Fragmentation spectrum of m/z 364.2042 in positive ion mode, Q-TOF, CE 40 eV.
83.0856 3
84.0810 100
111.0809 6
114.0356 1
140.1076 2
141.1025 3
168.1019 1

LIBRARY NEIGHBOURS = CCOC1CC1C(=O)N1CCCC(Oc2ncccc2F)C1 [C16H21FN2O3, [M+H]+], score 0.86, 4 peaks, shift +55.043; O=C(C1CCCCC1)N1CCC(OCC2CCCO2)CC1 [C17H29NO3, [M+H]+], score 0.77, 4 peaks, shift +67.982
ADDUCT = [M+H]+
FORMULA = C19H26FN3O3
DIAGNOSTIC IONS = 84.0810 = tetrahydropyridinium (piperidine type)
GROUPS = amide; pyridine; piperidine; aryl fluoride
NAME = 2-cyclopentyl-N-(2-{3-[(3-fluoropyridin-2-yl)oxy]piperidin-1-yl}-2-oxoethyl)acetamide
SMILES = O=C(CC1CCCC1)NCC(=O)N1CCCC(Oc2ncccc2F)C1
